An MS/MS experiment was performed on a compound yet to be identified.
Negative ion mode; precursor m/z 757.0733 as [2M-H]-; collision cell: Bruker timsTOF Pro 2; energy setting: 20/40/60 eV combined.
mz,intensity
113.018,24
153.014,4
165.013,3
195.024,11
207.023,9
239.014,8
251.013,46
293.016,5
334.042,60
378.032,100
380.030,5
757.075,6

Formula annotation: C16H14ClN3O4S. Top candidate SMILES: c1cccc(N2CC(C(=O)NCc3nc(C(=O)O)cs3)CC2=O)c1Cl.
